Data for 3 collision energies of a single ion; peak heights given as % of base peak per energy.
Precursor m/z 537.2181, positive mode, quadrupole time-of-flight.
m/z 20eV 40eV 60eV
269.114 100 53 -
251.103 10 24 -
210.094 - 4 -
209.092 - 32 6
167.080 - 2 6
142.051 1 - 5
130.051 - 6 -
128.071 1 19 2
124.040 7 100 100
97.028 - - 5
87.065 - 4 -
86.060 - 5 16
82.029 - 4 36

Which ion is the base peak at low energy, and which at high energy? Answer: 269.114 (C12H17N2O5+) and 124.040 (C6H6NO2+), respectively.
Adduct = [2M+H]+
Fragments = 269.114 C12H17N2O5+, 251.103 C12H15N2O4+, 209.092 C10H13N2O3+, 128.071 C6H10NO2+, 124.040 C6H6NO2+, 86.060 C4H8NO+, 82.029 C4H4NO+
Formula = C12H16N2O5
Smiles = Cc1noc(C)c1C(=O)N1CCOCC1CC(=O)O
